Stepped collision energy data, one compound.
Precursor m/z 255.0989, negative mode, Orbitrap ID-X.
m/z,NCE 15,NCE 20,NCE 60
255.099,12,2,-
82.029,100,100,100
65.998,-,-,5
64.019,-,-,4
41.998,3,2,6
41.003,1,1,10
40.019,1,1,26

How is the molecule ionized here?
[M-H]-
Peak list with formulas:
82.029 C4H4NO-, 40.019 C2H2N-
Empirical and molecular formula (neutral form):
C11H16N2O5
Translate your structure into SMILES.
COCC(C)(CC(=O)O)NC(=O)c1cc(C)on1
